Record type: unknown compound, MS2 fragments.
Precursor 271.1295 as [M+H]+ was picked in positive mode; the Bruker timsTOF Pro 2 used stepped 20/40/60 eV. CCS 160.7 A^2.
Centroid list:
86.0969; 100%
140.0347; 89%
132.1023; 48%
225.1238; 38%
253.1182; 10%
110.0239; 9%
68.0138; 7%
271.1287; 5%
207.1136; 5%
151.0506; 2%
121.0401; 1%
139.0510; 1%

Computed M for [M+H]+: 271.1295 - 1.0073 = 270.1222
My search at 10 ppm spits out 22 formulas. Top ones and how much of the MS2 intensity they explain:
C9H19FN2O6 -1.8 ppm, 65%
C12H18N2O5 +2.4 ppm, 100%
C10H20F2N2O2S +3.2 ppm, 92%
C10H15FN6O2 -6.8 ppm, 68%
C12H18N2O5 accounts for m/z 207.1136 as C11H15N2O2+, something the runner-up C10H20F2N2O2S cannot do.
Fragment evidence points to C12H18N2O5; deviation +2.4 ppm, 5 rings plus double bonds.
Interpretation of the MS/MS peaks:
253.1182 C12H17N2O4+, loss of water (H2O)
225.1238 C11H17N2O3+, loss of formic acid (or H2O + CO) (CH2O2)
207.1136 C11H15N2O2+, loss of CH4O3
140.0347 C6H6NO3+, loss of C6H13NO2
132.1023 C6H14NO2+, loss of C6H5NO3
110.0239 C5H4NO2+, loss of C7H15NO3
86.0969 C5H12N+, loss of C7H7NO5; leucine/isoleucine immonium
68.0138 C3H2NO+, loss of C9H17NO4
Structural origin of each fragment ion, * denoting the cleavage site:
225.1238 *C(CC(C)C)NC(=O)c1c(CO)noc1C
207.1136 *Cc1noc(C)c1C(=O)NC(*)CC(C)C
140.0347 *C(=O)c1c(CO)noc1C
132.1023 *NC(CC(C)C)C(=O)O
Everything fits Cc1onc(CO)c1C(=O)NC(CC(C)C)C(=O)O, a C12H18N2O5 molecule.
